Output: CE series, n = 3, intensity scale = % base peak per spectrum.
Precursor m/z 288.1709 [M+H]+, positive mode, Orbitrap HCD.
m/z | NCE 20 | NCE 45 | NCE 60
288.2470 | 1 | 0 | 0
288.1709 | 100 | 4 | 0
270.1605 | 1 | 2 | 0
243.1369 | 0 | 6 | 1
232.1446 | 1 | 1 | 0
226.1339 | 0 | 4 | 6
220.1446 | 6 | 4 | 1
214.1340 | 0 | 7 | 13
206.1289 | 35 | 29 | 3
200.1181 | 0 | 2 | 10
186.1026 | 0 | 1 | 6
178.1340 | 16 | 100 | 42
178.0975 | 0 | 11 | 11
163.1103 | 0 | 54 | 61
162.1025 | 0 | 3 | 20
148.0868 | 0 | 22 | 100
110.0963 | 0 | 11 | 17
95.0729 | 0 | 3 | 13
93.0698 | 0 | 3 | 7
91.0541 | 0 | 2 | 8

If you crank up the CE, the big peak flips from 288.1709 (C16H22N3O2+) to 148.0868 (C8H10N3+).
- Which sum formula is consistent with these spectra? C16H21N3O2
- Structure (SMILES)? c1cnc(N2CCOC(c3ccco3)C2)nc1C(C)(C)C
